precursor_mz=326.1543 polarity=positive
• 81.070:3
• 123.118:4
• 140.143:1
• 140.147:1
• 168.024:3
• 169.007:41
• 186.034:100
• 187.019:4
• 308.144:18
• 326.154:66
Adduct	[M+H]+
Formula	C15H23N3O3S
Fragments	308.144 C15H22N3O2S+, 169.007 C6H5N2O2S+, 123.118 C9H15+
Neutral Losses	H2O (water) to 308.144
Smiles	CC(=O)Nc1nc(C(=O)NC(CCO)C2CCCCC2)cs1
Instrument	Bruker timsTOF Pro 2
Collision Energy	20 eV
Ccs	269.6
